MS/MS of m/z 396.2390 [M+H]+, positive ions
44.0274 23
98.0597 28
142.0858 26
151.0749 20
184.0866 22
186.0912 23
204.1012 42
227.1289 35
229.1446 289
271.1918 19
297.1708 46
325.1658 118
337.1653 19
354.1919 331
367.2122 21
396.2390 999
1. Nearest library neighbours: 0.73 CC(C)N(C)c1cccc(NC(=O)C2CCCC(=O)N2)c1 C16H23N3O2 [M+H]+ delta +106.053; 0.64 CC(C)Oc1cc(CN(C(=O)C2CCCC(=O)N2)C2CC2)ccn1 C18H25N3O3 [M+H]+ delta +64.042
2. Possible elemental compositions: C19H33ClF3N3 (+0.5 ppm), C22H29N5O2 (-1.0 ppm), C17H30ClN9 (+1.1 ppm), C13H31FN9O2P (-1.3 ppm); 19 CHNOPSFCl formulas within 5 ppm
3. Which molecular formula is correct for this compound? C22H29N5O2
4. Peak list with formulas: 354.1919 C19H24N5O2+, 325.1658 C18H21N4O2+, 297.1708 C17H21N4O+, 229.1446 C13H17N4+, 204.1012 C12H14NO2+
5. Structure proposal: CC(C)n1c(N2CC3CN(C(=O)C4CCC(=O)NC4)CC3C2)nc2ccccc21
6. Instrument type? Orbitrap ID-X
7. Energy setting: stepped or merged NCE 20/45/60
